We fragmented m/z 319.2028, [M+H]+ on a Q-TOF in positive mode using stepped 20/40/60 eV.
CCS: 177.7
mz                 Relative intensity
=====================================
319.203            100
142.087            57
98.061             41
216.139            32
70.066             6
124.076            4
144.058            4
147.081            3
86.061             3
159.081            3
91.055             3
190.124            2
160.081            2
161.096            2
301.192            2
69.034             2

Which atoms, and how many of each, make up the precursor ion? C18H27N2O3+
What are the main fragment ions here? 216.139 C14H18NO+, 142.087 C7H12NO2+, 124.076 C7H10NO+, 98.061 C5H8NO+, 70.066 C4H8N+
Note: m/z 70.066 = C4H8N+
Key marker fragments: 91.055 = benzyl/tropylium, 70.066 = pyrrolinium (proline/pyrrolidine immonium)
What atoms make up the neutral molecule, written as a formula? C18H26N2O3
Propose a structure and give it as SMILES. COc1ccc2c(c1)CCN(CC(O)CN1CCCC1=O)CC2
What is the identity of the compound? 1-[2-hydroxy-3-(7-methoxy-2,3,4,5-tetrahydro-1H-3-benzazepin-3-yl)propyl]pyrrolidin-2-one
